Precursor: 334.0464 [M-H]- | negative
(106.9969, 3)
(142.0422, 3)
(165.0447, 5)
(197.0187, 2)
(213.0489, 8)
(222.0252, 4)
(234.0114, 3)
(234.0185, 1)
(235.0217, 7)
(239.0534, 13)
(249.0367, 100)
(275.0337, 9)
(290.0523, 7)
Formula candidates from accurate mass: C12H10ClN7O3 (+0.9 ppm), C15H11F2N3O2S (-1.0 ppm), C9H19ClFN3O3S2 (-1.1 ppm), C12H9F4N3O4 (+2.3 ppm), C8H14ClF3N5O2P (+3.3 ppm); 95 CHNOPSFCl formulas within 10 ppm. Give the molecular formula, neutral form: C15H11F2N3O2S. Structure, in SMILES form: Cn1cc(C=Cc2nc3ccc(C(=O)O)cc3s2)c(C(F)F)n1. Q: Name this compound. 2-{2-[3-(difluoromethyl)-1-methyl-1H-pyrazol-4-yl]ethenyl}-1,3-benzothiazole-6-carboxylic acid. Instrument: Bruker timsTOF Pro 2. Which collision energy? 40 eV. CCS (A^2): 190.4.
